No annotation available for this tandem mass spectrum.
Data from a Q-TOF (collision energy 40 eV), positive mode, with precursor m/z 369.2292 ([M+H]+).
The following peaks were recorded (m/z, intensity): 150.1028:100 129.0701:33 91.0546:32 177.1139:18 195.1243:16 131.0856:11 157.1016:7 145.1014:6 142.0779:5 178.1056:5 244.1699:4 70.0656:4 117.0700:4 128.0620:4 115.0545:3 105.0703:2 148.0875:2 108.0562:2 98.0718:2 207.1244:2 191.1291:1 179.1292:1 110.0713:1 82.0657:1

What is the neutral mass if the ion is [M+H]+? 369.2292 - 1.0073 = 368.2219 Da.
Within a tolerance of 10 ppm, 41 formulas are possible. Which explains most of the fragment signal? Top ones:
C18H29FN4O3 -1.2 ppm, 96%
C21H28N4O2 +1.9 ppm, 96%
C16H29ClN8 +4.2 ppm, 90%
C14H25FN10O +6.1 ppm, 96%
C18H32N4O2S -7.3 ppm, 96%
Equal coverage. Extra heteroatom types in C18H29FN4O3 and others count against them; C21H28N4O2 stands (+1.9 ppm, RDBE 10).
Interpretation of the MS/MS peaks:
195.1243 C9H15N4O+, loss of C12H14O
177.1139 C9H13N4+, loss of C12H16O2
157.1016 C12H13+, loss of C9H16N4O2
150.1028 C8H12N3+, loss of C13H17NO2
131.0856 C10H11+, loss of C11H18N4O2
129.0701 C10H9+, loss of C11H20N4O2
91.0546 C7H7+, loss of C14H22N4O2
Substructure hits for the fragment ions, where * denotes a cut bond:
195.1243 *NC1CCCN(c2cnn(C)c2)C1=O
The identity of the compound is Cn1cc(N2CCCC(NCC3(c4ccccc4)CCOCC3)C2=O)cn1, formula C21H28N4O2.
